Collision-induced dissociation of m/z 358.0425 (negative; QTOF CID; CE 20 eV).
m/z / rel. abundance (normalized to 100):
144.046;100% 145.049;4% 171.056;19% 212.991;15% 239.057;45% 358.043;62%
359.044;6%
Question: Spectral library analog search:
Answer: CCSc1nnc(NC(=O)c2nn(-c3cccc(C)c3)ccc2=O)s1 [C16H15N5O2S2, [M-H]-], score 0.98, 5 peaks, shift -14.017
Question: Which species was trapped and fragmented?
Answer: [M-H]-
Question: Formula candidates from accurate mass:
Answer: C15H13N5O2S2 (-3.6 ppm), C16H19Cl2NO2S (-4.4 ppm), C10H18Cl2F3NO5 (-4.6 ppm), C11H16ClF2N3O4S (-5.7 ppm), C16H11FN3O4P (+7.4 ppm); 133 CHNOPSFCl formulas within 10 ppm
Question: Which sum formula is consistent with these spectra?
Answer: C15H13N5O2S2
Question: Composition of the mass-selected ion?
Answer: C15H12N5O2S2-
Question: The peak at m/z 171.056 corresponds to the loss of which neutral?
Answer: C5H5N3OS2
Question: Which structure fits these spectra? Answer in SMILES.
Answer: S(CC)c1nnc(NC(=O)c2nn(-c3ccccc3)ccc2=O)s1
